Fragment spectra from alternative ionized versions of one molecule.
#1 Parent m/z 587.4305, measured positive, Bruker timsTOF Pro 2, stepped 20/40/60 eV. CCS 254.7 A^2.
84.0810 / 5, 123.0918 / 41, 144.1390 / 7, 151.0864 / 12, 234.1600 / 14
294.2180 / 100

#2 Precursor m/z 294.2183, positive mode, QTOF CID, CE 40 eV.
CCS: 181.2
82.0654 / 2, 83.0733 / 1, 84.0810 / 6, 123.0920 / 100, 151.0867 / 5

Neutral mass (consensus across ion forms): 293.2116 from 587.4305 as [2M+H]+; 293.2110 from 294.2183 as [M+H]+
1. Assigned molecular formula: C16H27N3O2
2. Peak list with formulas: from the [M+H]+ precursor, 151.0867 C8H11N2O+; 123.0920 C7H11N2+; 84.0810 C5H10N+
3. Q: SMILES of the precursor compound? Cc1n[nH]c(C)c1C(C)C(=O)N1CCC(OC(C)C)CC1
